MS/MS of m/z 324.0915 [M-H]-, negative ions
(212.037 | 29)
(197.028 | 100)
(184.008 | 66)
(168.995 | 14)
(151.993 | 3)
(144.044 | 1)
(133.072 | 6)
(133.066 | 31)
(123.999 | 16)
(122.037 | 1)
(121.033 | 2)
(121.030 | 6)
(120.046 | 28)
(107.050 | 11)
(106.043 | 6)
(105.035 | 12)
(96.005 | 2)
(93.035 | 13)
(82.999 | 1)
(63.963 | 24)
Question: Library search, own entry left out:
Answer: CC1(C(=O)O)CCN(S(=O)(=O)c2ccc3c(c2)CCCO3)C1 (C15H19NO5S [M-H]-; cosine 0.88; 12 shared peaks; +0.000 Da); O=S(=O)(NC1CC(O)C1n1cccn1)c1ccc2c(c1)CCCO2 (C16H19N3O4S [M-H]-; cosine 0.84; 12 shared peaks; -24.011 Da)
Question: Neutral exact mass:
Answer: 325.0984
Question: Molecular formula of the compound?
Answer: C15H19NO5S
Question: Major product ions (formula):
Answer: 212.037 C9H10NO3S-; 197.028 C9H9O3S-; 184.008 C7H6NO3S-; 168.995 C7H5O3S-; 133.066 C9H9O-; 123.999 C6H4OS-; 93.035 C6H5O-; 63.963 O2S-
Question: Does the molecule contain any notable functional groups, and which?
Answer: carboxylic acid; sulfonamide; benzene ring; piperidine
Question: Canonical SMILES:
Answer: O=C(O)C1CCCN(S(=O)(=O)c2ccc3c(c2)CCCO3)C1
Question: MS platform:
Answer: Bruker timsTOF Pro 2
Question: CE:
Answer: 60 eV
Question: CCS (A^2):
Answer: 170.0
